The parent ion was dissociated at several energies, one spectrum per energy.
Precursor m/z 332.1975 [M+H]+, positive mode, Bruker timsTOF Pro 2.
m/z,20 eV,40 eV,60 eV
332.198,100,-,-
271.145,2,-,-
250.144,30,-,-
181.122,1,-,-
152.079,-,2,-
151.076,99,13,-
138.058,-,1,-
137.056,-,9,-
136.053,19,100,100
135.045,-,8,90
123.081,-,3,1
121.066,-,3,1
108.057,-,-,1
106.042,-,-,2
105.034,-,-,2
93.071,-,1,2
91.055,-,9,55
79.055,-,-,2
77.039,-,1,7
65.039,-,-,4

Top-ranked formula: C18H25N3O3
Structure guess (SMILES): COc1cccc(CN2CCOC(C)(c3cnn(C)c3)C2)c1OC
Which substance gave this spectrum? 4-[(2,3-dimethoxyphenyl)methyl]-2-methyl-2-(1-methyl-1H-pyrazol-4-yl)morpholine
